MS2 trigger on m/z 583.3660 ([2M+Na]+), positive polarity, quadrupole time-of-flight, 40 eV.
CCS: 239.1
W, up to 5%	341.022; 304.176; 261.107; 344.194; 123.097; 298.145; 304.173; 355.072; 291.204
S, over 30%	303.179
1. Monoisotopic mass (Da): 280.1899
2. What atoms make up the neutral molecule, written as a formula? C14H24N4O2
3. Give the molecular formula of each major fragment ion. 303.179 C14H24N4NaO2+
